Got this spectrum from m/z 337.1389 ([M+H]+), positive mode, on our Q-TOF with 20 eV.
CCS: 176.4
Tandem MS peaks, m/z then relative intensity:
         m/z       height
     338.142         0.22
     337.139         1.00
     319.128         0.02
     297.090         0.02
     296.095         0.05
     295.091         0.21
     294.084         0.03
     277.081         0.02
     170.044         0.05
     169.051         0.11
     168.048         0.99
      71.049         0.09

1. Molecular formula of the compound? C17H21FN2O2S
2. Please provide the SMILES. CC(C)Oc1ccc(F)cc1NCc1csc(C2CCCO2)n1
3. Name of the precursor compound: 5-fluoro-N-{[2-(oxolan-2-yl)-1,3-thiazol-4-yl]methyl}-2-(propan-2-yloxy)aniline
